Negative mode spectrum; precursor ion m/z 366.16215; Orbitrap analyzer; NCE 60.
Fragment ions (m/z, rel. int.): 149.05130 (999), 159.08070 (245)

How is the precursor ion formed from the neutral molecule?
[M-H]-
Give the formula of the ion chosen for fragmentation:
C21H21FN3O2-
Assigned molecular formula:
C21H22FN3O2
Ring/double-bond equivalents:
12
Which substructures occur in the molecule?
amide, benzene ring, imidazole, aryl fluoride
Proposed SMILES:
Cn1c(CNC(=O)C2(c3ccccc3)CCOCC2)nc2cc(F)ccc21
